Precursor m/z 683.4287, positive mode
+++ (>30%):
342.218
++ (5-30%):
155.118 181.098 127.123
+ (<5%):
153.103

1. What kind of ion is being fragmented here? [2M+H]+
2. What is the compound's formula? C20H27N3O2
3. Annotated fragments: 342.218 C20H28N3O2+; 181.098 C9H13N2O2+; 155.118 C8H15N2O+
4. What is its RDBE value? 9
5. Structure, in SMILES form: CC1(CNC(=O)N2CC(=O)NC3CCCCC32)Cc2ccccc2C1
6. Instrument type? Bruker timsTOF Pro 2
7. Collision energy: 40 eV
8. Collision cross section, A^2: 261.2
